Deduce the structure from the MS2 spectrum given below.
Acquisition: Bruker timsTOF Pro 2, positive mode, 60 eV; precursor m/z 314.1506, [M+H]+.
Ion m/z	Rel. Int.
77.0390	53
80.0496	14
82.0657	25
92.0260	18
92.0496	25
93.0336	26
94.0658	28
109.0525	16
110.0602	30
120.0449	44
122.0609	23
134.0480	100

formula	C17H19N3O3
smiles	CCc1noc(CC)c1Cc1nc(-c2ccccc2OC)no1
